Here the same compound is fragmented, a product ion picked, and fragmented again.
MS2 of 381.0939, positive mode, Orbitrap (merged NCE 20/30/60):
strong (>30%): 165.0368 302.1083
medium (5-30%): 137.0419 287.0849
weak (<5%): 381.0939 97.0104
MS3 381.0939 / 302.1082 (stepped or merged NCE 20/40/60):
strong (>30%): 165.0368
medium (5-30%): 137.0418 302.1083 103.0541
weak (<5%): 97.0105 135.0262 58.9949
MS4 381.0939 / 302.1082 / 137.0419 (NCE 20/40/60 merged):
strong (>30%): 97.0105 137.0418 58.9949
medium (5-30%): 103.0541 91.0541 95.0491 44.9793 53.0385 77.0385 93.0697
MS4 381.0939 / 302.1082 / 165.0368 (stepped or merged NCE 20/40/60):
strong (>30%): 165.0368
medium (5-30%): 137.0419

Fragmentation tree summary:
C17H21N2O4S2+, minus CH3O2S gives C16H18N2O2S+, minus C8H9N2O2 gives C8H9S+
C17H21N2O4S2+, minus CH3O2S gives C16H18N2O2S+, minus C7H9N2O gives C9H9OS+
1. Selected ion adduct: [M+H]+
2. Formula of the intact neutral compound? C17H20N2O4S2
3. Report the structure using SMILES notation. COc1ccc(NC(=O)c2csc3c2CCCC3)cc1NS(C)(=O)=O
